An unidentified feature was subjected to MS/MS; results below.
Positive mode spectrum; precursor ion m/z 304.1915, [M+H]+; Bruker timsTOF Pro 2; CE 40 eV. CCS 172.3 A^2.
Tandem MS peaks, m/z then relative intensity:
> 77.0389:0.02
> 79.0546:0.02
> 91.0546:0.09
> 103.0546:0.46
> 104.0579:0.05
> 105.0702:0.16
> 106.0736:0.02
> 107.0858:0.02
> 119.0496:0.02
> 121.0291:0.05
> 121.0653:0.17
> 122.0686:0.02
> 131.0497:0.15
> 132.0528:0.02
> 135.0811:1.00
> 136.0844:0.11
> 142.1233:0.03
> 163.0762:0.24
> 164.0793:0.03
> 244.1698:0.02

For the [M+H]+ case the neutral comes to 304.1915 - 1.0073 = 303.1842 Da.
Entry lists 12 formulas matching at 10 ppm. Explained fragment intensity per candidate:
C11H25N7OS +0.3 ppm, 67%
C18H25NO3 +2.6 ppm, 91%
C12H26N5O2P +6.0 ppm, 60%
Chosen: C18H25NO3. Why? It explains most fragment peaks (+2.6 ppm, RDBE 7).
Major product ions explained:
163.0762 C10H11O2+, loss of C8H15NO
135.0811 C9H11O+, loss of C9H15NO2
131.0497 C9H7O+, loss of C9H19NO2
121.0653 C8H9O+, loss of C10H17NO2
105.0702 C8H9+, loss of C10H17NO3
103.0546 C8H7+, loss of C10H19NO3
91.0546 C7H7+, loss of C11H19NO3; benzyl/tropylium
Q: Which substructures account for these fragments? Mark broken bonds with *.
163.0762 *C(C(=O)OC)c1ccccc1C
135.0811 *C(=O)C(*)c1ccccc1C
131.0497 *C(=O)C(*)c1ccccc1C
105.0702 *C(*)c1ccccc1C
This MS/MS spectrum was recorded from COC(=O)C(c1ccccc1C)N1CCC2OCCCC2C1, which has the formula C18H25NO3.
